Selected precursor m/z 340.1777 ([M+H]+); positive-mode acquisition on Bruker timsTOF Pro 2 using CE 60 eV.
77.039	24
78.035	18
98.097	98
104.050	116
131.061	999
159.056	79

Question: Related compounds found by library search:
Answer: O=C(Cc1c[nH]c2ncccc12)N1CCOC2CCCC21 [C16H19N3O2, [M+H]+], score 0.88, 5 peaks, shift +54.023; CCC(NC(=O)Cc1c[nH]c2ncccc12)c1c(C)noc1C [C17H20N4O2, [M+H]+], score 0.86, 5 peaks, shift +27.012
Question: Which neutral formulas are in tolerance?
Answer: C18H21N5O2 (+2.6 ppm), C17H25NO6 (+6.6 ppm), C13H19F2N9 (-8.0 ppm); 33 CHNOPSFCl formulas within 10 ppm
Question: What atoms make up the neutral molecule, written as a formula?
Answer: C18H21N5O2
Question: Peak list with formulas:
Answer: 131.061 C8H7N2+; 104.050 C7H6N+; 98.097 C6H12N+
Question: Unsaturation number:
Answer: 11
Question: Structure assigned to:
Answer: 1-[2-(5-methyl-1,2,4-oxadiazol-3-yl)azepan-1-yl]-2-{1H-pyrrolo[2,3-b]pyridin-3-yl}ethan-1-one
Question: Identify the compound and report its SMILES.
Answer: Cc1nc(C2CCCCCN2C(=O)Cc2c[nH]c3ncccc23)no1
